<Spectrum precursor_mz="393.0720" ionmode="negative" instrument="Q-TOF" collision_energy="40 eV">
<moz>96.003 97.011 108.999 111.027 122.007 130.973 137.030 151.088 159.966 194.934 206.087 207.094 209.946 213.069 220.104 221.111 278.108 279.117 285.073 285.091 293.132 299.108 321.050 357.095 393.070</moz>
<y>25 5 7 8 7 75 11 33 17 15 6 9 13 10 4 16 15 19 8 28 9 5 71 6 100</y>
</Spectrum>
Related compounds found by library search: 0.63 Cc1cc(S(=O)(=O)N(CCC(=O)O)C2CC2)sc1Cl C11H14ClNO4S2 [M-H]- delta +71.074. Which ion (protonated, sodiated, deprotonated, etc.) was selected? [M-H]-. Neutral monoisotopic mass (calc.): 394.0788. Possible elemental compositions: C15H23ClN2O4S2 (+1.3 ppm), C12H15F5N2O7 (-1.7 ppm), C13H11F5N6O3 (-5.1 ppm), C11H16F5N4O4P (-9.3 ppm), C24H11FN2O3 (+9.9 ppm); 213 CHNOPSFCl formulas within 10 ppm. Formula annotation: C15H23ClN2O4S2. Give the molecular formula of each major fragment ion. 357.095 C15H21N2O4S2-, 321.050 C12H18ClN2O2S2-, 209.946 C5H5ClNO2S2-, 194.934 C5H4ClO2S2-, 151.088 C8H11N2O-, 130.973 C5H4ClS-, 97.011 C5H5S-, 96.003 C5H4S-. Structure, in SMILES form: CCOC(=O)N1CCC(C(C)NS(=O)(=O)c2cc(C)c(Cl)s2)CC1.
